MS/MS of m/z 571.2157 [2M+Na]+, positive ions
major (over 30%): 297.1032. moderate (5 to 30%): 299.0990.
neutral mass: 274.1140
formula: C15H18N2OS
precursor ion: C30H36N4NaO2S2+
fragments: 297.1032 C15H18N2NaOS+
instrument: Bruker timsTOF Pro 2
collision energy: 20 eV
ccs: 242.4
